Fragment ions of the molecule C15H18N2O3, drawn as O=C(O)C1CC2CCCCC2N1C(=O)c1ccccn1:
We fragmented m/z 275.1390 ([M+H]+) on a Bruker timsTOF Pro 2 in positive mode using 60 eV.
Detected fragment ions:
mz[77.039]=64 mz[78.034]=1000 mz[79.055]=112 mz[81.070]=70 mz[91.055]=68 mz[106.029]=36
CCS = 161.4
